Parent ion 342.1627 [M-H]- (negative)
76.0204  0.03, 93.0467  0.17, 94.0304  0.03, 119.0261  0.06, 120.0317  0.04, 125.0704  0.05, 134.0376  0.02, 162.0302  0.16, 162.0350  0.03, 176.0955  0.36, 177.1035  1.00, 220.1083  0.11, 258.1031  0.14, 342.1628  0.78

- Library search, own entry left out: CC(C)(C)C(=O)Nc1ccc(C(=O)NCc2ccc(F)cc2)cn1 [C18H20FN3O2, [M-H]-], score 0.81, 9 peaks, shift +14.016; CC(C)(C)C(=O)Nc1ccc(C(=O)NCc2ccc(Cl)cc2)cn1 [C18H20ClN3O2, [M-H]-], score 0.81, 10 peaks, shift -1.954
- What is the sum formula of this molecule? C19H22FN3O2
- Annotate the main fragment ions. 220.1083 C11H14N3O2-; 177.1035 C10H13N2O-; 176.0955 C10H12N2O-; 162.0302 C7H4N3O2-; 120.0317 C6H4N2O-
- Which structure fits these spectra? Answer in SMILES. c1cc(NC(=O)C(C)(C)C)ncc1C(=O)NC(C)c1ccc(F)cc1
- What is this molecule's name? 6-(2,2-dimethylpropanamido)-N-[(1R)-1-(4-fluorophenyl)ethyl]pyridine-3-carboxamide
- Instrument: Bruker timsTOF Pro 2
- Collision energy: 40 eV
- Collision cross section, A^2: 197.9
